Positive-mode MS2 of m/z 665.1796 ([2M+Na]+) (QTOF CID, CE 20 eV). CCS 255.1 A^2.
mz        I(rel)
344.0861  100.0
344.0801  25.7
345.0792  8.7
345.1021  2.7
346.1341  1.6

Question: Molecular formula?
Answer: C15H16FN3O2S
Question: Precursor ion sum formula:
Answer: C30H32F2N6NaO4S2+
